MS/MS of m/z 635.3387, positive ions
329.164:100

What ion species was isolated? [2M+Na]+. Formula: C17H23FN2O2. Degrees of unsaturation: 7. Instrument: Bruker timsTOF Pro 2. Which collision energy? 40 eV. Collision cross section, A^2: 246.1.
